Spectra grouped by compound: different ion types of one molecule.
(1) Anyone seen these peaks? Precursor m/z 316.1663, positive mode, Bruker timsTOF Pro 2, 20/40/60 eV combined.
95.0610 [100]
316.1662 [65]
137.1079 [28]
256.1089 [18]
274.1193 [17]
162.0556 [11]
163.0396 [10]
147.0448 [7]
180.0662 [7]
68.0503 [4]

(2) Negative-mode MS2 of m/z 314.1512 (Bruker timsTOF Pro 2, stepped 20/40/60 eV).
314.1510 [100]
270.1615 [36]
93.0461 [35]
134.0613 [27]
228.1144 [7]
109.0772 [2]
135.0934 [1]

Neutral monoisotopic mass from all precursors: 315.1590 from 316.1663 as [M+H]+; 315.1585 from 314.1512 as [M-H]-.
FORMULA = C17H21N3O3
FRAGMENTS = from the [M-H]- precursor, 270.1615 C16H20N3O-; 228.1144 C13H14N3O-; 134.0613 C8H8NO-; 93.0461 C5H5N2-
SMILES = Cc1cc(C(=O)O)cc(C(=O)NC(C)c2cnn(C(C)C)c2)c1
